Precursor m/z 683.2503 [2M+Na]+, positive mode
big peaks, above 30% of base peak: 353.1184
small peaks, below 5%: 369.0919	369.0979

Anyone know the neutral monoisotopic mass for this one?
330.1304
From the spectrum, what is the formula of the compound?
C14H17F3N4O2
MS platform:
Bruker timsTOF Pro 2
Which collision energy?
40 eV
Collision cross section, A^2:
233.9
